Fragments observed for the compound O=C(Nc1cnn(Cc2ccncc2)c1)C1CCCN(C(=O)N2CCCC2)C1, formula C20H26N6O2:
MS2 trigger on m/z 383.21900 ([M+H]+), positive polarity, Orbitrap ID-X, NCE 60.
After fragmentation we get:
{"mz_array": [55.05426, 56.04953, 72.08075, 80.04945, 84.08077, 92.04948, 98.06006, 112.07573, 122.03490, 158.07124, 175.09802, 201.07718],
 "intensity_array": [46, 9, 6, 14, 52, 8, 100, 14, 11, 6, 12, 17],
 "annotation": ["C4H7+", "C3H6N+", "C4H10N+", "C5H6N+", "C5H10N+", "C6H6N+", "C5H8NO+", "C6H10NO+", "C5H4N3O+", "C9H8N3+", "C9H11N4+", "C10H9N4O+"]}
